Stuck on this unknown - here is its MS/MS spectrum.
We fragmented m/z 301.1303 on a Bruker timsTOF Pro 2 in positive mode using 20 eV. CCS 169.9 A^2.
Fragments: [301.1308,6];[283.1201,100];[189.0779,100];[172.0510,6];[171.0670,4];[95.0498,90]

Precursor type [M+H]+; M(neutral) = 301.1303 - 1.0073 = 300.1230 Da.
Of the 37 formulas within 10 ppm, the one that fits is C15H16N4O3 (+2.6 ppm, RDBE 10).
Proposed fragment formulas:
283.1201 C15H15N4O2+, loss of water (H2O)
189.0779 C9H9N4O+, loss of C6H8O2
172.0510 C9H6N3O+, loss of C6H11NO2
171.0670 C9H7N4+, loss of C6H10O3
95.0498 C6H7O+, loss of C9H10N4O2
These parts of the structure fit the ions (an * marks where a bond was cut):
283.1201 *C(=O)C1CCCC1NC(=O)c1ncn(-c2ccccc2)n1
189.0779 *NC(=O)c1ncn(-c2ccccc2)n1
172.0510 *C(=O)c1ncn(-c2ccccc2)n1
95.0498 *C(=O)C1CCCC1*
The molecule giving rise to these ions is O=C(NC1CCCC1C(=O)O)c1ncn(-c2ccccc2)n1 (C15H16N4O3).
Isomers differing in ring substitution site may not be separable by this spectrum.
